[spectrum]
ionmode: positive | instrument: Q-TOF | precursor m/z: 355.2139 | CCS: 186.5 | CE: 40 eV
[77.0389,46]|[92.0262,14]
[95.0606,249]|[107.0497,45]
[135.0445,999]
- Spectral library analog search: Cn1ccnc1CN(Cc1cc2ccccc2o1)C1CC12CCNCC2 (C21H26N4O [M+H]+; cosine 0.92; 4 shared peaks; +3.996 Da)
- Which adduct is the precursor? [M+H]+
- Which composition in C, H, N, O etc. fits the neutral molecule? C20H26N4O2
- Translate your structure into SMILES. COc1ccc(C(=O)N(Cc2nccn2C)C2CC23CCNCC3)cc1
